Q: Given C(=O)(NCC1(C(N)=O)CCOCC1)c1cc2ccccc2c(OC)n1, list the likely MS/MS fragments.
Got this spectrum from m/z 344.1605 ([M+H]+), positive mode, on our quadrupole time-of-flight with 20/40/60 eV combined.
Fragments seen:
S (over 30%)	143.0371	158.0607	186.0556	327.1348
M (5 to 30%)	215.0824	299.1395
CCS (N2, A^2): 181.7
